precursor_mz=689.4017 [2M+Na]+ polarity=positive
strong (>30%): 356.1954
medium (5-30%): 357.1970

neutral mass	333.2052
formula	C18H27N3O3
fragments	356.1954 C18H27N3NaO3+
instrument	Bruker timsTOF Pro 2
collision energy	60 eV
ccs	289.6
